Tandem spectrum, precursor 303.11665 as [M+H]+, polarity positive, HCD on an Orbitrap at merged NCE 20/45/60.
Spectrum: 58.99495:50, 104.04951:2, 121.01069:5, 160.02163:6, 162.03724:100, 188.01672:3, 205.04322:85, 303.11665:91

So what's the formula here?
C16H18N2O2S
Output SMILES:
CC1(NC(=O)c2cnc(-c3ccccc3)s2)CCOCC1
